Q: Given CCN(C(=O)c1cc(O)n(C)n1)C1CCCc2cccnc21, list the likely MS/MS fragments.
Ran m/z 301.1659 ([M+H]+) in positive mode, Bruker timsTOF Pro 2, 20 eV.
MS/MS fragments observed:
132.0815, 1.00
170.0931, 0.41
125.0351, 0.15
301.1663, 0.08
256.1089, 0.02
